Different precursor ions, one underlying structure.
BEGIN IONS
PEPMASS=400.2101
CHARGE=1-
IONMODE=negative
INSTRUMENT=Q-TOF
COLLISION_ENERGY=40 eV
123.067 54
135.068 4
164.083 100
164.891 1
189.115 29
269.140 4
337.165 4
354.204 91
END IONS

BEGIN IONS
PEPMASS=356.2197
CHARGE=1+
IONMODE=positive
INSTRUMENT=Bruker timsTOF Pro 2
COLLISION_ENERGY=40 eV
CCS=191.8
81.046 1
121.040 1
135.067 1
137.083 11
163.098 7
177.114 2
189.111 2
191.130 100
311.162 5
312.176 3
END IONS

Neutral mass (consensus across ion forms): 355.2119 from 400.2101 as [M+HCOO]-; 355.2124 from 356.2197 as [M+H]+
Formula: C18H25N7O
Fragments: from the [M+H]+ precursor, 311.162 C16H19N6O+, 191.130 C10H15N4+, 163.098 C8H11N4+, 137.083 C6H9N4+
Smiles: CN(C)C(=O)c1ccc(NCC2CCCN2c2cc(NC)ncn2)nc1
Name: N,N-dimethyl-6-[({1-[6-(methylamino)pyrimidin-4-yl]pyrrolidin-2-yl}methyl)amino]pyridine-3-carboxamide
